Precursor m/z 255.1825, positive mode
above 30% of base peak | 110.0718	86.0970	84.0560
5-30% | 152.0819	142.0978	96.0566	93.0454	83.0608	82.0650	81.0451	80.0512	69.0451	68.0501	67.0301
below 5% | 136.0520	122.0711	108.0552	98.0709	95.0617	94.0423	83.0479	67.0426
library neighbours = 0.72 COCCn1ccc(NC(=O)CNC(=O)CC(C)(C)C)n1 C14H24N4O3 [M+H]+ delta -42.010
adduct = [M+H]+
neutral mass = 254.1743
formula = C12H22N4O2
fragments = 110.0718 C5H8N3+, 96.0566 C4H6N3+, 93.0454 C5H5N2+, 86.0970 C5H12N+, 84.0560 C3H6N3+, 83.0608 C4H7N2+, 81.0451 C4H5N2+, 69.0451 C3H5N2+
smiles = COCCn1ccc(NC(=O)CN(C)C(C)C)n1
instrument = Bruker timsTOF Pro 2
collision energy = 60 eV
